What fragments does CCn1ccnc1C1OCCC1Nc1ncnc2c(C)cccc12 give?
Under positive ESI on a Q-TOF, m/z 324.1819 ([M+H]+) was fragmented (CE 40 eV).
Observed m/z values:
97.0764: 143; 123.0558: 337; 135.0919: 112; 137.0715: 115; 147.0922: 146; 165.1027: 999; 210.1027: 179; 306.1716: 84
